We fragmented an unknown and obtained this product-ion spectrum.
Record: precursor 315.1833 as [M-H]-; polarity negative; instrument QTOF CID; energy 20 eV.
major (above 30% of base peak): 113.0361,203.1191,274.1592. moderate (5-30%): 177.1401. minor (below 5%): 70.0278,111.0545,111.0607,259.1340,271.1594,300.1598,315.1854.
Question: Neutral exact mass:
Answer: 316.1899
Question: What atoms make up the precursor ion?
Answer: C17H23N4O2-
Question: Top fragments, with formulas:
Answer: 203.1191 C12H15N2O-, 177.1401 C11H17N2-
Question: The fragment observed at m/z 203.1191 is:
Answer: C12H15N2O-
Question: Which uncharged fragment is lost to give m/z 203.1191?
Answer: C5H8N2O
Question: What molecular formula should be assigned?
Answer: C17H24N4O2
Question: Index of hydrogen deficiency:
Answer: 8
Question: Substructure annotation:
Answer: aniline nitrogen, urea, benzene ring
Question: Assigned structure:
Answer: Cc1noc(C)c1NC(=O)NCC(Nc1ccccc1)C(C)C
